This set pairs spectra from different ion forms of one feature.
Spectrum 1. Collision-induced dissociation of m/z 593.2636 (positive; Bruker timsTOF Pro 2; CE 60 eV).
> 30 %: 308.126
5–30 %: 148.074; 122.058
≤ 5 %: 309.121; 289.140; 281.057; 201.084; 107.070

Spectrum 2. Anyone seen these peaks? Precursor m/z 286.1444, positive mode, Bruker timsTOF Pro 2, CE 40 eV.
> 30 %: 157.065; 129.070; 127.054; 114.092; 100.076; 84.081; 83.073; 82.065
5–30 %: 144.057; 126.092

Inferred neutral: 285.1372 from 593.2636 as [2M+Na]+; 285.1371 from 286.1444 as [M+H]+
What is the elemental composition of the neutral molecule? C17H19NO3
Annotated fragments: from the [M+H]+ precursor, 157.065 C11H9O+, 129.070 C10H9+, 127.054 C10H7+, 84.081 C5H10N+, 83.073 C5H9N+
Q: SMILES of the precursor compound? O=C(COc1ccc2ccccc2c1)N1CCCC(O)C1
